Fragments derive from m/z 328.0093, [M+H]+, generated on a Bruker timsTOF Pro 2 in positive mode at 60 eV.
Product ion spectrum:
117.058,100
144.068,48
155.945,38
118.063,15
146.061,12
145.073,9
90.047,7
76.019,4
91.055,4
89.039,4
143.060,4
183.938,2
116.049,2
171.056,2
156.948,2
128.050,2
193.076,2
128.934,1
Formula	C15H10BrN3O
Smiles	O=C(Nc1cccc2ncccc12)c1cncc(Br)c1
